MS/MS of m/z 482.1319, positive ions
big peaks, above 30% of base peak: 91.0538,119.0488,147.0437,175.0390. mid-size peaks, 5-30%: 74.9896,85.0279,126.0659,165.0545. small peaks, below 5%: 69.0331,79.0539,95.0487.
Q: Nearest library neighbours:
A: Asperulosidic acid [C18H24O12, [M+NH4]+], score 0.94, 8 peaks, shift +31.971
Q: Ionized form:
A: [M+NH4]+
Q: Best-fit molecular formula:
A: C18H24O12S
Q: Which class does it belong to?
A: Lipids and lipid-like molecules > Prenol lipids
Q: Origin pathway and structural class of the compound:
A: Terpenoids / Monoterpenoids
Q: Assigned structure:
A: CSC(=O)OCC1=CC(O)C2C(C(=O)O)=COC(OC3OC(CO)C(O)C(O)C3O)C12
Q: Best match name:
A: paederosidic acid
Q: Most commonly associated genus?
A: Paederia
Q: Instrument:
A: Orbitrap ID-X
Q: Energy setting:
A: NCE 60%
